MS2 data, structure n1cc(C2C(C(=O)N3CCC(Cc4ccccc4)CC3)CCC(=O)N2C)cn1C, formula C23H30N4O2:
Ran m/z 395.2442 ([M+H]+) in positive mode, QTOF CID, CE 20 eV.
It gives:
176.1439;5 178.0982;3 220.1089;100 364.2027;7 395.2450;17
